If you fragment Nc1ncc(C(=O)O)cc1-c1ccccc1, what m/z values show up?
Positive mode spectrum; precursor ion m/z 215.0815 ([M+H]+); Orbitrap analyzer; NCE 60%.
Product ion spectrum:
105.0335 : 9
115.0542 : 100
116.0495 : 5
127.0542 : 17
128.0494 : 12
140.0496 : 7
142.0653 : 30
145.0649 : 47
146.0602 : 14
152.0495 : 27 <C11H6N+>
153.0574 : 12 <C11H7N+>
154.0652 : 63 <C11H8N+>
155.0604 : 27
168.0683 : 7 <C11H8N2+>
169.0762 : 16 <C11H9N2+>
170.0603 : 30 <C11H8NO+>
180.0445 : 8 <C12H6NO+>
187.0867 : 10 <C11H11N2O+>
198.0552 : 17 <C12H8NO2+>
215.0818 : 6 <C12H11N2O2+>
